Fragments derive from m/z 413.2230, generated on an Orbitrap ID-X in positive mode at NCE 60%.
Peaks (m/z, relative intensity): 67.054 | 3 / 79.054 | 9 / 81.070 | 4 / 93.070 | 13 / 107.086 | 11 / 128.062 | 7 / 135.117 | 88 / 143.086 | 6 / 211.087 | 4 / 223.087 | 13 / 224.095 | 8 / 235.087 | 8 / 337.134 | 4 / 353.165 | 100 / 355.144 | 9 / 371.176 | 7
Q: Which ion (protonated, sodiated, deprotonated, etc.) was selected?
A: [M+H]+
Q: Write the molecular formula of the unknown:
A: C27H28N2O2
Q: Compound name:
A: (E)-LHF-535
Q: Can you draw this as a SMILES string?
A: CC(C)Oc1ccc(-n2cnc3cc(C=Cc4ccc(C(C)(C)O)cc4)ccc32)cc1
